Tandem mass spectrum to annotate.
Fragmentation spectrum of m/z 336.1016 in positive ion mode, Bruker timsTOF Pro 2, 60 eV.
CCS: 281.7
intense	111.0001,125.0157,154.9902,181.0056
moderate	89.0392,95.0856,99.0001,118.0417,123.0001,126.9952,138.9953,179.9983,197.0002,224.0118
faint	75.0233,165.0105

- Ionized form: [M+H]+
- Top-ranked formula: C17H18ClNO4
- SMILES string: O=C(NCC1(O)CCCCC1)c1cc(=O)c2cc(Cl)ccc2o1
